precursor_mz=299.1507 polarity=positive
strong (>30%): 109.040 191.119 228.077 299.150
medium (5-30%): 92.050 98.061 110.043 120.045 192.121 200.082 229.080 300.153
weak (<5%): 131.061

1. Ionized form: [M+H]+
2. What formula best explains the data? C16H18N4O2
3. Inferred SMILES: c1cc(NC(=O)c2cc(C)n[nH]2)cc(C(=O)N2CCCC2)c1
4. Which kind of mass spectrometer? Bruker timsTOF Pro 2
5. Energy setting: 20/40/60 eV combined
6. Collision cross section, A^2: 175.3
